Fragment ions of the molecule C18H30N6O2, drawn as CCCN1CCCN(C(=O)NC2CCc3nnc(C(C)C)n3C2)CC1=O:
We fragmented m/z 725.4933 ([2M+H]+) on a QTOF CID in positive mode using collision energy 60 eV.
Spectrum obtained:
155.1190 <23>
157.1347 <29>
207.1251 <419>
363.2509 <1000>
Ion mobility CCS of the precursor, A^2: 270.7
